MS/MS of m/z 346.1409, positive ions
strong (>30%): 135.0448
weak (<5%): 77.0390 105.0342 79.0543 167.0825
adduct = [M+H]+
neutral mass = 345.1325
formula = C17H19N3O5
precursor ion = C17H20N3O5+
fragments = 135.0448 C8H7O2+, 77.0390 C6H5+
diagnostic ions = 135.0448 = methylenedioxybenzyl or methoxybenzoyl, 77.0390 = phenyl
smiles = COC(=O)c1c(C)nn(CC(=O)NCc2ccc3c(c2)OCO3)c1C
instrument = Bruker timsTOF Pro 2
collision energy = 40 eV
